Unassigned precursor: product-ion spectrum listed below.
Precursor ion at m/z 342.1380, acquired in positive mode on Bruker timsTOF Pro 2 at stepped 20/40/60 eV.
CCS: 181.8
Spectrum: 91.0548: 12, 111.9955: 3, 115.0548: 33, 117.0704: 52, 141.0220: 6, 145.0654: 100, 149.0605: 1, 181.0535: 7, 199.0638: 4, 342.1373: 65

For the [M+H]+ case the neutral comes to 342.1380 - 1.0073 = 341.1307 Da.
formula_candidates=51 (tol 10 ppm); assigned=C19H20ClN3O; error=+3.6 ppm; rdbe=11
Assigned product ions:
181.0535 C9H10ClN2+, loss of C10H11NO
145.0654 C10H9O+, loss of C9H12ClN3
141.0220 C6H6ClN2+, loss of C13H15NO
117.0704 C9H9+, loss of C10H12ClN3O
115.0548 C9H7+, loss of C10H14ClN3O
91.0548 C7H7+, loss of C12H14ClN3O; benzyl/tropylium
Observed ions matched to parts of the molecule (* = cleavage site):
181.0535 *C1CCN(c2ncccc2Cl)C1
145.0654 *C(=O)c1cccc2c1CCC2
117.0704 *c1cccc2c1CCC2
115.0548 *c1cccc2c1CCC2
Best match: O=C(NC1CCN(c2ncccc2Cl)C1)c1cccc2c1CCC2 [C19H20ClN3O]
Can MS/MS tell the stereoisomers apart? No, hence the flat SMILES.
